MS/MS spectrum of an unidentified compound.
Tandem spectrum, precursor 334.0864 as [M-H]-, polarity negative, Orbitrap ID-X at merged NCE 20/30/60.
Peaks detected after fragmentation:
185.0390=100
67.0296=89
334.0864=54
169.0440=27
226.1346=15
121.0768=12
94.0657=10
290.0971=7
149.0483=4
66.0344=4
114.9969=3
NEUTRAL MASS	335.0940
PRECURSOR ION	C15H16N3O4S-
FRAGMENTS	290.0971 C14H16N3O2S-, 185.0390 C7H9N2O2S-, 169.0440 C7H9N2OS-, 149.0483 C8H7NO2-, 121.0768 C7H9N2-, 114.9969 C3H3N2OS-, 94.0657 C6H8N-, 67.0296 C3H3N2-
NEUTRAL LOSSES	CO2 (carbon dioxide) to 290.0971
FORMULA	C15H17N3O4S
RDBE	9
GROUPS	carboxylic acid, aniline nitrogen, sulfonamide, benzene ring, pyrazole
SMILES	CN(c1ccc(C(=O)O)cc1)S(=O)(=O)c1ccnn1C1CCC1
